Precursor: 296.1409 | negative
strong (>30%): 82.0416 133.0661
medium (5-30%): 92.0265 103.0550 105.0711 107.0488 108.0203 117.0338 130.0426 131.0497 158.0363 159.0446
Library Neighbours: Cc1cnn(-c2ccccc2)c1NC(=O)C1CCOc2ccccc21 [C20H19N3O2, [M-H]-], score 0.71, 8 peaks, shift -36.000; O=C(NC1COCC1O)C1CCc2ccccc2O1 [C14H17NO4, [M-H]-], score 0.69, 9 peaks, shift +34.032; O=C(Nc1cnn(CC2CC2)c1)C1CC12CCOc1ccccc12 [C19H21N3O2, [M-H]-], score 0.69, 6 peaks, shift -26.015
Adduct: [M-H]-
Formula: C17H19N3O2
Smiles: O=C(Nc1ccnn1C1CCC1)C1CC1c1cccc(O)c1
Name: rac-(1R,2R)-N-(1-cyclobutyl-1H-pyrazol-5-yl)-2-(3-hydroxyphenyl)cyclopropane-1-carboxamide
Instrument: Bruker timsTOF Pro 2
Collision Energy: 60 eV
Ccs: 181.4
